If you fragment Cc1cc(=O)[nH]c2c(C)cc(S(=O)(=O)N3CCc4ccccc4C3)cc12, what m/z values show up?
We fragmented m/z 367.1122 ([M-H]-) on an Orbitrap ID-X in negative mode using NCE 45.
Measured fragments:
m_z: [171.067,174.055,187.062,172.076,367.111]
I: [1.00,0.68,0.41,0.07,0.07]
assignment: ["C11H9NO-",null,null,"C11H10NO-",null]
